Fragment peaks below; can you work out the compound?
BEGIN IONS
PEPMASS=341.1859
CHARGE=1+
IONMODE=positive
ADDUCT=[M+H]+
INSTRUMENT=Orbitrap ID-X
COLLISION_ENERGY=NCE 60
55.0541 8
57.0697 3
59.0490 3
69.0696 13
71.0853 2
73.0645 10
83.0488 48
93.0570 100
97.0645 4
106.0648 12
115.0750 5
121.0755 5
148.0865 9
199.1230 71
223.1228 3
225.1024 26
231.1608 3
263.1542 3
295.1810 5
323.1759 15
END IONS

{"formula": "C20H24N2O3", "groups": "carboxylic acid, amide, benzene ring, pyridine", "smiles": "CC(C)(CC(=O)O)CC(=O)Nc1cccc(CCc2ccncc2)c1", "name": "3,3-dimethyl-5-oxo-5-{3-[2-(4-pyridinyl)ethyl]anilino}pentanoic acid"}
